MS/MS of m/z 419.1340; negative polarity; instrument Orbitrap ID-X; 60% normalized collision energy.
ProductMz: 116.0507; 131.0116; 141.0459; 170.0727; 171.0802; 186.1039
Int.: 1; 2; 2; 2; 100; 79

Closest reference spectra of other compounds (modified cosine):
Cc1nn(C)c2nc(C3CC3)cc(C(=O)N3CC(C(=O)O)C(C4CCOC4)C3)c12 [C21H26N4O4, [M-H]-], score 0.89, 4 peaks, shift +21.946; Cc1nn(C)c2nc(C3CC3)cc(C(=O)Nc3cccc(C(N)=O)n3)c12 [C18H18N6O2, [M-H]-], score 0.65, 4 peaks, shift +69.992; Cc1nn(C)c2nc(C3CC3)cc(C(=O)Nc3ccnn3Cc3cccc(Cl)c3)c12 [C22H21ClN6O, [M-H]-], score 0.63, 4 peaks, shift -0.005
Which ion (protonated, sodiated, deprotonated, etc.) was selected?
[M+HCOO]-
Formula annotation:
C19H17F3N4O
Annotated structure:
c1(C)nn(C)c(NC(=O)NCc2cc(F)c(F)c(F)c2)c1-c1ccccc1
